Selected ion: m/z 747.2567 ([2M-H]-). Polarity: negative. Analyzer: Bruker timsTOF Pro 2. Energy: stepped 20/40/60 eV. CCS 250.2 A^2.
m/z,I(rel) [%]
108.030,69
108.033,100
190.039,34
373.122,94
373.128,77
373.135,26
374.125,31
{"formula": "C17H16F2N6O2", "smiles": "O=C(CCc1nc(-c2nnc[nH]2)no1)N1CCC(c2c(F)cccc2F)C1"}
